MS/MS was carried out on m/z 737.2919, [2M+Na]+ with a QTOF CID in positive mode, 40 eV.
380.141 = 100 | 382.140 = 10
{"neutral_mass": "357.1511", "formula": "C19H23N3O2S", "precursor_ion": "C38H46N6NaO4S2+"}
